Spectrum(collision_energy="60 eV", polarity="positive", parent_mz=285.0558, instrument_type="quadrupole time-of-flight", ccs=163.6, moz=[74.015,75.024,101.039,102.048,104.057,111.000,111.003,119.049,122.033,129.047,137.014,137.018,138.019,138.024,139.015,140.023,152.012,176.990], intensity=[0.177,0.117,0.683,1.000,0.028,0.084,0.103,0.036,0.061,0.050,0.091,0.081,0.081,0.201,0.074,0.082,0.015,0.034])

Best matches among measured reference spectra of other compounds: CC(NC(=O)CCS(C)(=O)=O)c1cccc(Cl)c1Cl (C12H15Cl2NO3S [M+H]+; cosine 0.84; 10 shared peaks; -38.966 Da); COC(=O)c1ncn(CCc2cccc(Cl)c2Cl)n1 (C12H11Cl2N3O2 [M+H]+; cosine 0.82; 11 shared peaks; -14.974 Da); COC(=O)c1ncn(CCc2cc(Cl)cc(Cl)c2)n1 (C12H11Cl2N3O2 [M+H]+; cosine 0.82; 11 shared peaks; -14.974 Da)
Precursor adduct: [M+H]+
Calc. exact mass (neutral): 284.0483
Formula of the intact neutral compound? C13H14Cl2N2O
Anyone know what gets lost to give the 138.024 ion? C5H8ClN2O
Which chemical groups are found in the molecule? secondary amine; benzene ring; aryl chloride
Structure, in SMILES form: Cc1cc(CNC(C)c2ccc(Cl)cc2Cl)no1
What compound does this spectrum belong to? [1-(2,4-dichlorophenyl)ethyl][(5-methyl-1,2-oxazol-3-yl)methyl]amine
